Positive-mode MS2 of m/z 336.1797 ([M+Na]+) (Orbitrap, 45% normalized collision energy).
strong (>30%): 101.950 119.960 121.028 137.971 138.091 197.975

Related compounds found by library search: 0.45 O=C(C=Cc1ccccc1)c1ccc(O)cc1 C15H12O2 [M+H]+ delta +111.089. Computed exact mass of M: 313.1903. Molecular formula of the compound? C17H23N5O. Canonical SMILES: Cc1ccc(C2CCN(C(=O)Nc3nc(C)n(C)n3)C2)c(C)c1.
